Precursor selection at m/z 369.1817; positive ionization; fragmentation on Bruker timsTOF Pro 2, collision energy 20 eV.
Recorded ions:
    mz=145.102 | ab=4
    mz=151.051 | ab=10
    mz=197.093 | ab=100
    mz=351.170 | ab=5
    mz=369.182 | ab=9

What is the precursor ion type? [M+H]+. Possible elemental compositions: C21H24N2O4 (+2.2 ppm), C11H22F6N6O (-4.1 ppm), C15H25N6O3P (+5.0 ppm), C15H33N2O2PS2 (+6.3 ppm), C18H25F5O2 (-8.3 ppm); 67 CHNOPSFCl formulas within 10 ppm. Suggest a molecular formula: C21H24N2O4. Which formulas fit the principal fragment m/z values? 351.170 C21H23N2O3+, 197.093 C9H13N2O3+, 151.051 C7H7N2O2+, 145.102 C11H13+. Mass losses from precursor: H2O (water) to 351.170. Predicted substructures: ester, amide, benzene ring, pyridine. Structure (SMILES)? CCOC(=O)Cn1cccc(NC(=O)Cc2ccc3c(c2)CCCC3)c1=O.
